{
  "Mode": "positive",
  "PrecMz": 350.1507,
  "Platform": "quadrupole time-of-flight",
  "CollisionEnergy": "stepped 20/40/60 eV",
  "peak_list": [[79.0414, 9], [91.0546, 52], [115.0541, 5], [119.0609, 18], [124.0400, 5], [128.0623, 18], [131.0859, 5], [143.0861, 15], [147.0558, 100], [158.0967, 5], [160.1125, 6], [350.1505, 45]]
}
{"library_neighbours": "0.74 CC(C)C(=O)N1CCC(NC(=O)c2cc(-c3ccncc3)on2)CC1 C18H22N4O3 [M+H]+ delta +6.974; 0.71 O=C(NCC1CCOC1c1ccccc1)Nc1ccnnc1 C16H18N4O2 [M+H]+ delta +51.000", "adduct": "[M+H]+", "neutral_mass": "349.1426", "formula": "C20H19N3O3", "fragments": "147.0558 C8H7N2O+, 143.0861 C11H11+, 128.0623 C10H8+, 119.0609 C7H7N2+, 91.0546 C7H7+", "groups": "amide; alcohol; benzene ring; pyridine; pyrrolidine", "smiles": "O=C(c1cc(-c2ccncc2)on1)N1CCC(CO)(c2ccccc2)C1"}
